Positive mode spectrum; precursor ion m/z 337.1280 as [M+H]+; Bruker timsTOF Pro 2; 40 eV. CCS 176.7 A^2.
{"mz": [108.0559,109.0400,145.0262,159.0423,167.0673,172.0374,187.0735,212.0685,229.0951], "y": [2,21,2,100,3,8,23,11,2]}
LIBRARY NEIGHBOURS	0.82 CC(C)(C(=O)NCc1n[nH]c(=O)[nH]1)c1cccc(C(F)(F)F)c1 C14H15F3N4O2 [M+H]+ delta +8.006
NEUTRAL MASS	336.1198
CANDIDATE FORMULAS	C16H15F3N4O (+2.8 ppm), C11H21F4N2O3P (-5.6 ppm), C15H25FO3S2 (-6.5 ppm); 68 CHNOPSFCl formulas within 10 ppm
FORMULA	C16H15F3N4O
FRAGMENTS	187.0735 C10H10F3+; 109.0400 C5H5N2O+
GROUPS	benzene ring, pyrazole, trifluoromethyl
SMILES	Cc1cc(-c2nc(C(C)(C)c3cccc(C(F)(F)F)c3)no2)n[nH]1
